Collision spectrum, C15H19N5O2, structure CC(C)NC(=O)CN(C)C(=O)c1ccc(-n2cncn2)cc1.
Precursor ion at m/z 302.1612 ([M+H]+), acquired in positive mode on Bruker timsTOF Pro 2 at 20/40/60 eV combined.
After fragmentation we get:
- intense: 145.054,302.163 [C15H20N5O2+]
- moderate: 172.051 [C9H6N3O+],215.093 [C11H11N4O+]
- faint: 117.046,216.077
CCS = 188.4
